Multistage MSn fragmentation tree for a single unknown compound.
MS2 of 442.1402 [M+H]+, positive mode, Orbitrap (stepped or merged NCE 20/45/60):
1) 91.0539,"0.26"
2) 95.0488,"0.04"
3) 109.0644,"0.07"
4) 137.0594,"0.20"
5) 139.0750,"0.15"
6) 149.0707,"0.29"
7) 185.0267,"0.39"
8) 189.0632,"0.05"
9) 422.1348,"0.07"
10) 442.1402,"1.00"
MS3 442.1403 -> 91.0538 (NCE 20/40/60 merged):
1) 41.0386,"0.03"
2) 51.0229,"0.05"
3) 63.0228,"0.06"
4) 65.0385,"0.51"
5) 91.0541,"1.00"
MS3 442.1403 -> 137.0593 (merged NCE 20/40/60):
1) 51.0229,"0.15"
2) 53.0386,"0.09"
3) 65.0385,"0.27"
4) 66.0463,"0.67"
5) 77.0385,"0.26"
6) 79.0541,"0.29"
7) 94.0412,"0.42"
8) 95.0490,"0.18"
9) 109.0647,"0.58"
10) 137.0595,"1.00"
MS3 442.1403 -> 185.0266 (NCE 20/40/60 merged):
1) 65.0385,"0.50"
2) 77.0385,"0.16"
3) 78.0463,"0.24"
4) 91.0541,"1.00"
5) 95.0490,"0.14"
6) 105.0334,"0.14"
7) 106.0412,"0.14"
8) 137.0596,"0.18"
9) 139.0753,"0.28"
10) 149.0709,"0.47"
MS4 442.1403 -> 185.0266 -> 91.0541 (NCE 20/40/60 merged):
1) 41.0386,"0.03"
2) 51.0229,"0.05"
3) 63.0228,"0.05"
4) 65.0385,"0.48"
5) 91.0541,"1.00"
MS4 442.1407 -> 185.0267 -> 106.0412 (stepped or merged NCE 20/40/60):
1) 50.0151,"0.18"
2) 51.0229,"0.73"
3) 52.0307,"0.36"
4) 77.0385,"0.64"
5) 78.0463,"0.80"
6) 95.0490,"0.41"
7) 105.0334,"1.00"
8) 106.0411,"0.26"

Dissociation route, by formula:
C20H23F3N3O3S+ -(C13H16F3N3O3S)-> C7H7+
C20H23F3N3O3S+ -(C12H14F3N3)-> C8H9O3S+ -(CH2O3S)-> C7H7+
C20H23F3N3O3S+ -(C12H14F3N3)-> C8H9O3S+ -(CH3O2S)-> C7H6O+
{"formula": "C20H22F3N3O3S", "smiles": "COc1ccc(S(=O)(=O)N2CC3CN(c4ccc(C(F)(F)F)cn4)CC3C2)cc1C"}
